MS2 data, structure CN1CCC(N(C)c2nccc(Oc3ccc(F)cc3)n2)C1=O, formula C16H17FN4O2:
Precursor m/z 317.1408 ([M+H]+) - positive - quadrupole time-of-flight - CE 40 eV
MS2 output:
246.104 [999]
258.104 [145]
205.078 [59]
189.046 [53]
136.056 [29]
220.089 [24]
134.072 [22]
